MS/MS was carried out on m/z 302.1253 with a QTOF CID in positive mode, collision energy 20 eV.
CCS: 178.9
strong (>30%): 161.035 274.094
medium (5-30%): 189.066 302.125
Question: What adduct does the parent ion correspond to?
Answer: [M+H]+
Question: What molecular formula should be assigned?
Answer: C14H15N5O3
Question: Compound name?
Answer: 2-ethoxy-N-[1-(1,2,4-oxadiazol-3-yl)ethyl]-1H-1,3-benzodiazole-5-carboxamide
Question: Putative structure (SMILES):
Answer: CCOc1nc2cc(C(=O)NC(C)c3ncon3)ccc2[nH]1
